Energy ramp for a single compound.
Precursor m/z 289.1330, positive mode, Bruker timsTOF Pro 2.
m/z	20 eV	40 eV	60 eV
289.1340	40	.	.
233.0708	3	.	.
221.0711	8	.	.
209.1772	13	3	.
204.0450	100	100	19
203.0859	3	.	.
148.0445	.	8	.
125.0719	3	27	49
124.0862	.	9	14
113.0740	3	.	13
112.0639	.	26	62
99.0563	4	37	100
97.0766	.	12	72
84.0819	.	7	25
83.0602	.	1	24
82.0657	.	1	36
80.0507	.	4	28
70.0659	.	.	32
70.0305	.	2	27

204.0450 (C6H10N3O3S+) dominates at low energy and 99.0563 (C4H7N2O+) at high energy.
{"adduct": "[M+H]+", "formula": "C11H20N4O3S", "smiles": "N1(S(=O)(=O)N2CCCC2C)CC(N2CCNC2=O)C1"}
